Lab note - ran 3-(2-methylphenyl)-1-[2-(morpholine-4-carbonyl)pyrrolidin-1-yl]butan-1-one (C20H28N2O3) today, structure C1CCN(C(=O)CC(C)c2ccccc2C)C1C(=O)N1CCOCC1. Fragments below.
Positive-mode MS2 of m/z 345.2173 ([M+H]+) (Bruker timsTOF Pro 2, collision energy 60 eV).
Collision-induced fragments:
mz,intensity,formula
120.0452,56,C7H6NO+
119.0860,520,C9H11+
119.0835,158,
117.0714,65,C9H9+
103.0557,88,C8H7+
91.0548,231,C7H7+
77.0389,98,C6H5+
70.0656,999,C4H8N+
66.0475,108,C5H6+
